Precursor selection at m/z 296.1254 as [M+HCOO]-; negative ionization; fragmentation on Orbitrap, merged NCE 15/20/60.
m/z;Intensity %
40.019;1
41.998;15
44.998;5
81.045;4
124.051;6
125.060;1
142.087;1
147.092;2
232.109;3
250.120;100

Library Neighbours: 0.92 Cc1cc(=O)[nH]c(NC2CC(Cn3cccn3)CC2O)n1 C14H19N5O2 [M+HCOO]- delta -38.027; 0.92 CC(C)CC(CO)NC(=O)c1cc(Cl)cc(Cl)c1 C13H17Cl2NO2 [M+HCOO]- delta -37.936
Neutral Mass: 251.1270
Formula: C12H17N3O3
Fragments: 250.120 C12H16N3O3-; 124.051 C5H6N3O-; 81.045 C4H5N2-; 44.998 CHO2-; 41.998 CNO-
Neutral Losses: CH2O2 (formic acid from the adduct) to 250.120
Smiles: Cc1cc(C(=O)NC2CCC(C(=O)O)CC2)n[nH]1
